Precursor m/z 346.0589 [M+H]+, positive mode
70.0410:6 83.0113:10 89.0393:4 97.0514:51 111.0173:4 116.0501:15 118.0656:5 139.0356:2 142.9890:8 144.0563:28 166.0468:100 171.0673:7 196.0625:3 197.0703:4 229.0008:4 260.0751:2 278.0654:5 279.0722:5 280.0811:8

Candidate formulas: C16H12ClN3O4 (0.0 ppm), C10H15F3N3O3PS (-2.2 ppm), C12H10F3N5O2S (+2.6 ppm), C17H13ClFN3S (+3.9 ppm), C9H17ClFN5O2S2 (+5.8 ppm); 107 CHNOPSFCl formulas within 10 ppm
What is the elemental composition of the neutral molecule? C12H10F3N5O2S
Any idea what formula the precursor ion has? C12H11F3N5O2S+
Candidate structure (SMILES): Cc1ccc(C#N)cc1S(=O)(=O)Nc1ncn(CC(F)(F)F)n1
Instrument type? Bruker timsTOF Pro 2
CE: 40 eV
CCS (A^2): 175.6
